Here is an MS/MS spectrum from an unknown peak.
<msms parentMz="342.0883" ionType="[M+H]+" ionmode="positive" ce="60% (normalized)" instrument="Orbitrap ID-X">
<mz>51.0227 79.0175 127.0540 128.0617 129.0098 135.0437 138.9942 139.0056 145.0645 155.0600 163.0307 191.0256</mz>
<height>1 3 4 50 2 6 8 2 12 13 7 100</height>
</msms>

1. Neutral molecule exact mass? 341.0819
2. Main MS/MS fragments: 191.0256 C11H8ClO+; 145.0645 C10H9O+; 128.0617 C10H8+
3. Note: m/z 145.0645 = C10H9O+
4. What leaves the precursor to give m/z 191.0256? C8H9NO2
5. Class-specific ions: 135.0437 = methylenedioxybenzyl or methoxybenzoyl
6. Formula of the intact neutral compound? C19H16ClNO3
7. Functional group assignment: secondary amine; benzene ring; furan; aryl chloride
8. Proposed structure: Clc1cccc(-c2ccc(CNCc3ccc4c(c3)OCO4)o2)c1
